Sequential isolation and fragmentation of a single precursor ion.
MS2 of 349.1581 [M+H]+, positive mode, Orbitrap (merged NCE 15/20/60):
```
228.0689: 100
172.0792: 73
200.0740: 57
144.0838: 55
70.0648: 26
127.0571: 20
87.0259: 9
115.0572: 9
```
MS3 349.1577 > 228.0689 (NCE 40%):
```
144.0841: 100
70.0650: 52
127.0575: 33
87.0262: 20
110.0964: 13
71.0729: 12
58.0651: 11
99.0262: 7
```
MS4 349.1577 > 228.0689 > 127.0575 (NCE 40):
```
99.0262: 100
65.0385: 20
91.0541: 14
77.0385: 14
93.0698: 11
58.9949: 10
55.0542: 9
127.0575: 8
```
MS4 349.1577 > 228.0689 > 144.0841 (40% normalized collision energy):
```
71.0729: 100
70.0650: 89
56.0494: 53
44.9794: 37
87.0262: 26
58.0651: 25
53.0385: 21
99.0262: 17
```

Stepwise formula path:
C18H25N2O3S+ -(C8H11N)-> C10H14NO3S+ -(C3H3NO3)-> C7H11S+
C18H25N2O3S+ -(C8H11N)-> C10H14NO3S+ -(C3O3)-> C7H14NS+
Elemental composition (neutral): C18H24N2O3S. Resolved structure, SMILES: O=C(CN1C(=O)C(CC)SC(CC)C1=O)Nc1cccc(C)c1C.
